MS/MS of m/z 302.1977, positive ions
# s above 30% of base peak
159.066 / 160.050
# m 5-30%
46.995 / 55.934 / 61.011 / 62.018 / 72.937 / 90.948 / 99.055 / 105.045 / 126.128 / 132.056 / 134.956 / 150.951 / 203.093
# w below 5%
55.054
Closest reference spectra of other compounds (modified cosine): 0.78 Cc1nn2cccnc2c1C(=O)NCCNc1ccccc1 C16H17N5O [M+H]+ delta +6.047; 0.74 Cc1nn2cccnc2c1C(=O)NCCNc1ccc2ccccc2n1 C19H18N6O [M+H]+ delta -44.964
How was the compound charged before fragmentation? [M+H]+
State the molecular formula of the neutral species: C16H23N5O
Which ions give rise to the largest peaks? 203.093 C10H11N4O+; 160.050 C8H6N3O+; 159.066 C8H7N4+; 132.056 C7H6N3+; 126.128 C8H16N+; 99.055 C4H7N2O+; 55.054 C4H7+
What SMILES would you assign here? CC1CCCN(CCNC(=O)c2c(N)nn3ccccc23)C1
Instrument: Orbitrap ID-X
Which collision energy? 60% (normalized)
